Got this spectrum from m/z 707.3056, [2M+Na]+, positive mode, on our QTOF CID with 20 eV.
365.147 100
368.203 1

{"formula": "C19H22N2O4", "fragments": "365.147 C19H22N2NaO4+", "rdbe": "10"}
